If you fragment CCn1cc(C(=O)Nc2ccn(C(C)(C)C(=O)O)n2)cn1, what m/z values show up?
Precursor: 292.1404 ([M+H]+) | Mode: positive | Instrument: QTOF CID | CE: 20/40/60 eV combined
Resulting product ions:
pk 95.0240 34 / pk 97.0761 20 / pk 123.0556 41 / pk 206.1033 22 / pk 228.1248 19 / pk 246.1349 71 / pk 274.1300 25 / pk 292.1410 100
